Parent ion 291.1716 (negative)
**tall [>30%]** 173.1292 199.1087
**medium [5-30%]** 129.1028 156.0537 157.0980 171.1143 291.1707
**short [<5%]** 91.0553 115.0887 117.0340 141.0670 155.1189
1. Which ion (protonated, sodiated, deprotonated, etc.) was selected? [M-H]-
2. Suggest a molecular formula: C16H24N2O3
3. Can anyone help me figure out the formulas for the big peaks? 199.1087 C9H15N2O3-, 173.1292 C8H17N2O2-, 171.1143 C8H15N2O2-
4. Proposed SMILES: CC(O)CNC(=O)C(NC(=O)Cc1ccccc1)C(C)C
5. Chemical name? N-[(2R)-2-hydroxypropyl]-3-methyl-2-(2-phenylacetamido)butanamide
6. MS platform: Bruker timsTOF Pro 2
7. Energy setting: 20/40/60 eV combined
8. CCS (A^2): 171.6
